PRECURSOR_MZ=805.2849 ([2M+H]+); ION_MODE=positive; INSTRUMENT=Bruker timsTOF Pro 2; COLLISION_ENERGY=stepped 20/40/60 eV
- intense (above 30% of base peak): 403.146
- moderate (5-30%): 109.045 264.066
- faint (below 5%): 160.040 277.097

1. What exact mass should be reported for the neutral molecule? 402.1380
2. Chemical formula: C24H19FN2O3
3. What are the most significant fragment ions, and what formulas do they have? 403.146 C24H20FN2O3+, 264.066 C16H10NO3+, 109.045 C7H6F+
4. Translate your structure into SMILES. CN(Cc1ccccc1F)C(=O)c1cccc(CN2C(=O)c3ccccc3C2=O)c1
5. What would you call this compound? 3-[(1,3-dioxo-2,3-dihydro-1H-isoindol-2-yl)methyl]-N-[(2-fluorophenyl)methyl]-N-methylbenzamide
